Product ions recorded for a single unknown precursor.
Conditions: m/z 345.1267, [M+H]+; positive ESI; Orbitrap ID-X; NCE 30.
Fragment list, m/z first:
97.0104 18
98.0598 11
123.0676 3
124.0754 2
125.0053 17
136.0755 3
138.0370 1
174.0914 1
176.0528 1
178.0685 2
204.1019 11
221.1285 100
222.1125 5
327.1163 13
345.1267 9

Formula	C18H20N2O3S
Smiles	COc1ccc(N2CC(CNC(=O)Cc3cccs3)CC2=O)cc1
